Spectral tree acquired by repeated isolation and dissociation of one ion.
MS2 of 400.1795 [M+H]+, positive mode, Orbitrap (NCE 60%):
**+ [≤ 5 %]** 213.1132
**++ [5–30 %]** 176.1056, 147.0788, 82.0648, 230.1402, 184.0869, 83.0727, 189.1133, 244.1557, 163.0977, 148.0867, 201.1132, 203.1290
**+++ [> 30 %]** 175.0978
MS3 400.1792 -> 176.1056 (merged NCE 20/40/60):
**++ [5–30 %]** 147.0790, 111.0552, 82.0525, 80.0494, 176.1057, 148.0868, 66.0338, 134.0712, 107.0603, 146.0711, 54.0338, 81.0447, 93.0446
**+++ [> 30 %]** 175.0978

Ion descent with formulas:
C20H26N5O2S+ -(C11H14NO2S)-> C9H12N4+
Question: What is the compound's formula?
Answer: C20H25N5O2S
Question: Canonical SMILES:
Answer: Cc1cc(N2CCC(N(C)S(=O)(=O)Cc3ccccc3)C2)n2nc(C)cc2n1
